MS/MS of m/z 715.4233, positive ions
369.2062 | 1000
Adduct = [2M+Na]+
Formula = C19H27FN4O
Fragments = 369.2062 C19H27FN4NaO+
Instrument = Bruker timsTOF Pro 2
Collision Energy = 40 eV
Ccs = 267.0
